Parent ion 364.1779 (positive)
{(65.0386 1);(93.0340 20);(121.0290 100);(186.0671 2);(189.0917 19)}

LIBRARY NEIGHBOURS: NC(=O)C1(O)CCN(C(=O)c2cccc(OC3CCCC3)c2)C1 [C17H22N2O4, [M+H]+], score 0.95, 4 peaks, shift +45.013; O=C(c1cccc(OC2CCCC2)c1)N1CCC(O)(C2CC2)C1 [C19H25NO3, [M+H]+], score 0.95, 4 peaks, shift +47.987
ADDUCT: [M+H]+
FORMULA: C20H21N5O2
FRAGMENTS: 189.0917 C12H13O2+; 121.0290 C7H5O2+; 93.0340 C6H5O+
SMILES: Cc1ccc(-n2nccc2NC(=O)c2cccc(OC3CCCC3)c2)nn1
INSTRUMENT: Bruker timsTOF Pro 2
COLLISION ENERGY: 40 eV
CCS: 194.8
